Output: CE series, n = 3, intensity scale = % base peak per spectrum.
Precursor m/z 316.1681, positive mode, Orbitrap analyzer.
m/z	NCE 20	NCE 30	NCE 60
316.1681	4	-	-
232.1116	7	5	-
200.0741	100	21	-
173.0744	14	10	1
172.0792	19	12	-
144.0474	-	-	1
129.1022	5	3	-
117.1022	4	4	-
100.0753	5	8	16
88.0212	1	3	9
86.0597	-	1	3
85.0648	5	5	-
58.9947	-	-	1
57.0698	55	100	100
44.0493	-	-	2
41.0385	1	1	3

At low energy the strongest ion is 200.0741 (C9H14NO2S+), but at high energy 57.0698 (C4H9+) outgrows it.
1. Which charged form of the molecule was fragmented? [M+H]+
2. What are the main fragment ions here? 200.0741 C9H14NO2S+, 173.0744 C7H13N2OS+, 172.0792 C8H14NOS+, 100.0753 C5H10NO+, 57.0698 C4H9+
3. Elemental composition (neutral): C14H25N3O3S
4. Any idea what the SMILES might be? C(CCNC(C)=O)NC(=O)C1CSCN1C(=O)C(C)(C)C
